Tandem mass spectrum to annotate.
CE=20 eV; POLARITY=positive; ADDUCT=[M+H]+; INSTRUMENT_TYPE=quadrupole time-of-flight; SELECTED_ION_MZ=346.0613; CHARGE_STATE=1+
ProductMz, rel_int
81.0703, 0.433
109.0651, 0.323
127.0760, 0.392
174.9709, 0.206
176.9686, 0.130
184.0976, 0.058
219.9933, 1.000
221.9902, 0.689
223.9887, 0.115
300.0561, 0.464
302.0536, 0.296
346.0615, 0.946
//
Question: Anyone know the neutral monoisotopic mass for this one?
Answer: 345.0535
Question: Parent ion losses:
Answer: CH2O2 (formic acid (or H2O + CO)) to 300.0561
Question: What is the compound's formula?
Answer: C15H17Cl2NO4
Question: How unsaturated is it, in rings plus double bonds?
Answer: 7
Question: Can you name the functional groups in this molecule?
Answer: carboxylic acid, amide, benzene ring, aryl chloride
Question: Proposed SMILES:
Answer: O=C(COc1cc(Cl)ccc1Cl)NC1CCC(C(=O)O)CC1
Question: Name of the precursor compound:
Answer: 4-[2-(2,5-dichlorophenoxy)acetamido]cyclohexane-1-carboxylic acid
